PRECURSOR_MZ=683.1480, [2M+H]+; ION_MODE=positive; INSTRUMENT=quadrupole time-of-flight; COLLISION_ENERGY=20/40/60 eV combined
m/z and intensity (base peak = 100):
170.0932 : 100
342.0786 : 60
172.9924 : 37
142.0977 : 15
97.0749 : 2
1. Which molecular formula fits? C15H17Cl2N3O2
2. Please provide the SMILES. CC(c1ccc(Cl)c(Cl)c1)N1CCN2C(=O)C(=O)NCC2C1
